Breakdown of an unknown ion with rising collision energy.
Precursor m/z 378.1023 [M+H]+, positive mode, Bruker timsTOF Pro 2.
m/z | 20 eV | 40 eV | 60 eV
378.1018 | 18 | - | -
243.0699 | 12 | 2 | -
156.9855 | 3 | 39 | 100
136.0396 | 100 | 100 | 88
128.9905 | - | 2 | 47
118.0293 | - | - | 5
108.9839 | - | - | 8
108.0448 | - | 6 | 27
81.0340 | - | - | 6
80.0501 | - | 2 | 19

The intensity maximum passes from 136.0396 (C7H6NO2+) at low energy to 156.9855 (C7H3ClFO+) at high energy.
1. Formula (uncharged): C18H17ClFN3O3
2. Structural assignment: Cc1cc(=O)[nH]cc1C(=O)N1CCN(C(=O)c2ccc(Cl)cc2F)CC1
